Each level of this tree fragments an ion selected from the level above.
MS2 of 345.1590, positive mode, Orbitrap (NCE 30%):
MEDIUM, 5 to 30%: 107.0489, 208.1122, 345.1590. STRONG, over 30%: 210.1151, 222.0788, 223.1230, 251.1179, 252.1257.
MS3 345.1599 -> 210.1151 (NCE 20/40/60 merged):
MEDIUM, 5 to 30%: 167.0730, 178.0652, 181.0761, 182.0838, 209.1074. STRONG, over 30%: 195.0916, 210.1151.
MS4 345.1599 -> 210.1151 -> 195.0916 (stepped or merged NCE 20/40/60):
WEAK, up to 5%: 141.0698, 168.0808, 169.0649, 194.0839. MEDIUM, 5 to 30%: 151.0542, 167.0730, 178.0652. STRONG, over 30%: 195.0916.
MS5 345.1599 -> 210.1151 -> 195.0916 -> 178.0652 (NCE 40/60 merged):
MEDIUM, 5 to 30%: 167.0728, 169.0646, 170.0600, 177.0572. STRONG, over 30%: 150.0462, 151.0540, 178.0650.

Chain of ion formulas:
C22H21N2O2+ -(C8H7O2)-> C14H14N2+ -(CH3)-> C13H11N2+ -(H3N)-> C13H8N+
Q: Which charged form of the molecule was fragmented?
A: [M+H]+
Q: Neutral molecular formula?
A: C22H20N2O2
Q: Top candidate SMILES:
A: CCn1c2ccccc2c2cc(NC(=O)COc3ccccc3)ccc21
